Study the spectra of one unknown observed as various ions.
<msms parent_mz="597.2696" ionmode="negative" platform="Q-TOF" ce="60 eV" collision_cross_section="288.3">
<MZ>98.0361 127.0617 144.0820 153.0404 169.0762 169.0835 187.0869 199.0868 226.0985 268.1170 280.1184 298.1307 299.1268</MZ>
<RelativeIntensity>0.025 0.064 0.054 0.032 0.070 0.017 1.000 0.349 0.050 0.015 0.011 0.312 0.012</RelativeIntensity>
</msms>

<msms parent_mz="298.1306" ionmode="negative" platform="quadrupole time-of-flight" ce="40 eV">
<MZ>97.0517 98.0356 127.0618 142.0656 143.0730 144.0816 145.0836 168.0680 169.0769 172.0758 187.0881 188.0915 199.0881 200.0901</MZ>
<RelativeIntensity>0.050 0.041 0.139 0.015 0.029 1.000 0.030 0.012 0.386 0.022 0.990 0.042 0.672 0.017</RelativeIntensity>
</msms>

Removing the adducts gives 299.1384 from 597.2696 as [2M-H]-; 299.1379 from 298.1306 as [M-H]-.
Q: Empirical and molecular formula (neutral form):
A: C15H17N5O2
Q: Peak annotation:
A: from the [M-H]- precursor, 199.0881 C12H11N2O-, 187.0881 C11H11N2O-, 169.0769 C11H9N2-, 144.0816 C10H10N-, 127.0618 C4H7N4O-
Q: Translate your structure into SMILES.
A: Cc1ccc2[nH]c(C(=O)NCc3nnc(CO)[nH]3)cc2c1C
Q: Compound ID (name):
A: N-{[5-(hydroxymethyl)-4H-1,2,4-triazol-3-yl]methyl}-4,5-dimethyl-1H-indole-2-carboxamide
